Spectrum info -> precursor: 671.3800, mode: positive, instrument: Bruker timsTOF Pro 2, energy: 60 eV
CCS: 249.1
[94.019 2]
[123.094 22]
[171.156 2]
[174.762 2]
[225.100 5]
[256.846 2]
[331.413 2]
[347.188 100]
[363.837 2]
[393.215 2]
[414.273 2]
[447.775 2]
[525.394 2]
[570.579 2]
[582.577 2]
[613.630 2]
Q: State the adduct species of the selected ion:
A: [2M+Na]+
Q: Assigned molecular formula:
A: C19H24N4O
Q: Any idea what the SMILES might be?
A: CCCn1c(C(=O)NC(C)c2cn(C)nc2C)cc2ccccc21
Q: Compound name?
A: N-[1-(1,3-dimethyl-1H-pyrazol-4-yl)ethyl]-1-propyl-1H-indole-2-carboxamide
